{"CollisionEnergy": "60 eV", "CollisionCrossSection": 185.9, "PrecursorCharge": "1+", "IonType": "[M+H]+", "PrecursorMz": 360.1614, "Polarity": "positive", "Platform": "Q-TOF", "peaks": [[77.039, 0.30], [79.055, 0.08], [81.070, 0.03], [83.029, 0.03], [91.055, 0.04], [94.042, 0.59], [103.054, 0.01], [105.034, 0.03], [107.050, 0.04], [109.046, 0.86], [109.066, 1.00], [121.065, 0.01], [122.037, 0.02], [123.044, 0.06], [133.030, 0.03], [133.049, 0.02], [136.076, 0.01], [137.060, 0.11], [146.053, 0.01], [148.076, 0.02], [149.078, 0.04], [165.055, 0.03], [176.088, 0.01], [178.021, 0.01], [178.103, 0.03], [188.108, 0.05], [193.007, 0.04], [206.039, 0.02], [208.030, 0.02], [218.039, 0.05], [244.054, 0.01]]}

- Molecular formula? C20H22FNO4
- Inferred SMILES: COc1cccc(C(C(=O)O)N2CCC(O)(Cc3ccc(F)cc3)C2)c1
- Name: 2-{3-[(4-fluorophenyl)methyl]-3-hydroxypyrrolidin-1-yl}-2-(3-methoxyphenyl)acetic acid
